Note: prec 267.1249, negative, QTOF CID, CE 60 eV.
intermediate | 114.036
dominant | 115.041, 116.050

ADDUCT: [M-H]-
FORMULA: C15H16N4O
FRAGMENTS: 116.050 C8H6N-, 115.041 C8H5N-, 114.036 C8H4N-
RDBE: 10
SMILES: C(=O)(c1cc2ccccc2[nH]1)N(C)Cc1nccn1C
